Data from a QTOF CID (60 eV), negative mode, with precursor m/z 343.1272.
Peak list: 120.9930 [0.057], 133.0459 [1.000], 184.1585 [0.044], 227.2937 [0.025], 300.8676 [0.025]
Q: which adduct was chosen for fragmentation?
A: [M-H]-
Q: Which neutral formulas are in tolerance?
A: C16H19F3N2O3 (-0.9 ppm), C20H22FO2P (+1.0 ppm), C8H22Cl2N10O (-3.0 ppm), C11H26Cl2N6S (+8.2 ppm); 70 CHNOPSFCl formulas within 10 ppm
Q: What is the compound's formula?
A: C16H19F3N2O3
Q: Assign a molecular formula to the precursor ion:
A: C16H18F3N2O3-
Q: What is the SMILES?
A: C(F)(F)(F)c1ccccc1CN1CC(NC(=O)C(C)(C)O)CC1=O
